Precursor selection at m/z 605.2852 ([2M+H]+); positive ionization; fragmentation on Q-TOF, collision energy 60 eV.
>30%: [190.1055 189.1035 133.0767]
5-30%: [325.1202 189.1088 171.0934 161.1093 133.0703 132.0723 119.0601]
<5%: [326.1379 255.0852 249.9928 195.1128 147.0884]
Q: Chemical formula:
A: C15H18N4O3
Q: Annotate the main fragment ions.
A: 189.1035 C11H13N2O+, 161.1093 C10H13N2+, 133.0767 C8H9N2+
Q: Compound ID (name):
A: 5-{[3-(methoxymethyl)-1,2,4-oxadiazol-5-yl]methyl}-3-methyl-2,3,4,5-tetrahydro-1H-1,5-benzodiazepin-2-one
Q: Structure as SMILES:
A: COCc1noc(CN2CC(C)C(=O)Nc3ccccc32)n1
